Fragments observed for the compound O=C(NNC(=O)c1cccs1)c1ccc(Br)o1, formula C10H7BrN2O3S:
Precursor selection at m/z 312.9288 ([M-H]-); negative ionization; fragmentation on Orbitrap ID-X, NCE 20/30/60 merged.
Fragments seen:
strong (>30%): 78.9185 [Br-] 166.9912 [C6H3N2O2S-] 312.9276 [C10H6BrN2O3S-]
medium (5-30%): 41.9982 [CNO-] 148.9985 [C6HN2O3-] 233.0016 [C10H5N2O3S-]
weak (<5%): 65.0031 [C4HO-] 94.9960 [C5H3S-] 105.0089 [C5HN2O-] 123.0016 [C5H3N2S-] 126.0011 [C5H4NOS-] 228.9243 [C6H2BrN2O3-]
